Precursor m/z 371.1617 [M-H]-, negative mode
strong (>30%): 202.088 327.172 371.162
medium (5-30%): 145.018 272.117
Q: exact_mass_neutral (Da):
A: 372.1685
Q: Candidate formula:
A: C20H24N2O5
Q: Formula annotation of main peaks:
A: 327.172 C19H23N2O3-; 272.117 C15H16N2O3-; 202.088 C12H12NO2-; 145.018 C8H3NO2-
Q: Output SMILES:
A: CCCCN1C(=O)c2ccc(C(=O)N3CC(C(=O)O)CCC3C)cc2C1=O
Q: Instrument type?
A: Bruker timsTOF Pro 2
Q: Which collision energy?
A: 20/40/60 eV combined
Q: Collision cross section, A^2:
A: 201.6
